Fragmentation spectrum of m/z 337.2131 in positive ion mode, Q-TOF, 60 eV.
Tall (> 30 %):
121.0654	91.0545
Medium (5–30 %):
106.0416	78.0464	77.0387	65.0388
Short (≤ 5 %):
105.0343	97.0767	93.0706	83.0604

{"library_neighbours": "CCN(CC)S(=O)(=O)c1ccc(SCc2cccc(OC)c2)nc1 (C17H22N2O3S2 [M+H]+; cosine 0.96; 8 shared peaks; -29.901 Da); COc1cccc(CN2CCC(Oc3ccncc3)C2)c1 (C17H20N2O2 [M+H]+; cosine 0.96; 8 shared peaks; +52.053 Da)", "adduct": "[M+H]+", "formula": "C18H28N2O4", "fragments": "121.0654 C8H9O+, 106.0416 C7H6O+, 91.0545 C7H7+, 78.0464 C6H6+, 77.0387 C6H5+", "smiles": "COc1cccc(COCC(=O)N2CCN(CC(C)(C)O)CC2)c1"}
